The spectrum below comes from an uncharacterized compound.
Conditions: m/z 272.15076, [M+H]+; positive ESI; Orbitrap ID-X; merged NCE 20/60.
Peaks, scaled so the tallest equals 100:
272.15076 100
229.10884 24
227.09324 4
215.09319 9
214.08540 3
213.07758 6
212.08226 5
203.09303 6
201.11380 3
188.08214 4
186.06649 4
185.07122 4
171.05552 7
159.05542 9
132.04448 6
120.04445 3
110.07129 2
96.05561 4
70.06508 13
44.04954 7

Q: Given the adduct [M+H]+, what is the neutral mass? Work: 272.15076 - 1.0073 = 271.1435 Da.
Against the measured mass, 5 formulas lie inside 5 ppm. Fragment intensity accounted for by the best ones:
C6H19ClFN9 -0.4 ppm, 78%
C14H17N5O +0.6 ppm, 100%
C10H22FNO6 +1.4 ppm, 43%
C14H25NS2 +2.4 ppm, 54%
Fragments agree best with C14H17N5O, which has 9 rings plus double bonds and a +0.6 ppm error.
Peak-by-peak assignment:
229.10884 C12H13N4O+, loss of C2H5N
215.09319 C11H11N4O+, loss of C3H7N
171.05552 C10H7N2O+, loss of C4H11N3
70.06508 C4H8N+, loss of C10H10N4O
44.04954 C2H6N+, loss of C12H12N4O
Here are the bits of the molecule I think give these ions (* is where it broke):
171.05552 *c1cc(-c2ccccc2O)nnc1*
70.06508 *CCNCC*
Best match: SMARCA-BD ligand 1 for Protac (C14H17N5O), SMILES Nc1nnc(-c2ccccc2O)cc1N1CCNCC1
Any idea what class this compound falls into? Diazines / Pyridazines and derivatives
